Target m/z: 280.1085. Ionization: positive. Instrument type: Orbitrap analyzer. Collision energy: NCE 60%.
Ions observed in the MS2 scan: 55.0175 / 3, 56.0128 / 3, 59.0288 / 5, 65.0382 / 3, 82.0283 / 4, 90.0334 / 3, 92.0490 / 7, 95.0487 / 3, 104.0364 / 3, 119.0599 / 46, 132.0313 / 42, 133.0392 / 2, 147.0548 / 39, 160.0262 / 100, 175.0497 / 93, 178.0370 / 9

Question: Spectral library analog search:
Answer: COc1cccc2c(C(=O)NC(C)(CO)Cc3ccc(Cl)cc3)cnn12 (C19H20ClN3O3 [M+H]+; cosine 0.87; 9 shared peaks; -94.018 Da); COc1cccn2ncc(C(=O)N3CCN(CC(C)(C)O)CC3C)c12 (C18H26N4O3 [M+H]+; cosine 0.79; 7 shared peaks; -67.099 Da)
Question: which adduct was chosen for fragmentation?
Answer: [M+H]+
Question: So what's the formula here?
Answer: C13H14FN3O3
Question: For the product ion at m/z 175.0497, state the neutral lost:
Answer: C4H8FNO
Question: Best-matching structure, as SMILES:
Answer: n1cc(C(=O)N2CC(F)(CO)C2)c2cccc(OC)n12
Question: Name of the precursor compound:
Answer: (3-fluoro-1-{7-methoxypyrazolo[1,5-a]pyridine-3-carbonyl}azetidin-3-yl)methanol
